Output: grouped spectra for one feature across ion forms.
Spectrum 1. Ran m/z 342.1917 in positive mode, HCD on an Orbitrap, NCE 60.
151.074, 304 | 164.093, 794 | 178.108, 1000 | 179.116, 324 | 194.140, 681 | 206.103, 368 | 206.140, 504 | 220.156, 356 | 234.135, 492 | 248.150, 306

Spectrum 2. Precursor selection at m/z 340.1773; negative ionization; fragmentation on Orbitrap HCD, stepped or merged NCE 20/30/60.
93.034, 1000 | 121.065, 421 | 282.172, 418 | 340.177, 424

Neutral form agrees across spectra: 341.1844 from 342.1917 as [M+H]+; 341.1846 from 340.1773 as [M-H]-.
Formula	C18H23N5O2
Fragments	from the [M-H]- precursor, 282.172 C16H20N5-, 93.034 C6H5O-
Smiles	CN(C)c1nc(N2CCCC2)ncc1NC(=O)COc1ccccc1
